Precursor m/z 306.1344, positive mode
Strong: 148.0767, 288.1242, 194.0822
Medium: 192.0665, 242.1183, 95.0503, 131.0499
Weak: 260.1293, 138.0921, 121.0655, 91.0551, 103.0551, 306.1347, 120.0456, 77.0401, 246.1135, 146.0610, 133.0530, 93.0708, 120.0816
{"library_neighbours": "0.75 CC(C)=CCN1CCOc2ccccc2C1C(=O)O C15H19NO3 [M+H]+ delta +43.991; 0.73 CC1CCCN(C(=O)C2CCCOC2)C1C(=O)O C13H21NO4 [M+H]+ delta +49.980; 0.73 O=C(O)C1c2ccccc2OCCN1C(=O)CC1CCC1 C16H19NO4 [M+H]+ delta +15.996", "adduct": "[M+H]+", "neutral_mass": "305.1263", "candidate_formulas": "C13H20FNO6 (-1.1 ppm), C16H19NO5 (+2.6 ppm), C14H24FNOS2 (-4.0 ppm), C11H19F4NO4 (+6.9 ppm), C9H19F4N5S (-8.5 ppm); 29 CHNOPSFCl formulas within 10 ppm", "formula": "C16H19NO5", "fragments": "288.1242 C16H18NO4+; 194.0822 C10H12NO3+; 148.0767 C9H10NO+", "diagnostic_ions": "91.0551 = benzyl/tropylium", "groups": "carboxylic acid; amide; alcohol; benzene ring", "smiles": "O=C(O)C1c2ccccc2OCCN1C(=O)CC1(O)CCC1", "instrument": "Bruker timsTOF Pro 2", "collision_energy": "stepped 20/40/60 eV", "ccs": "167.7"}
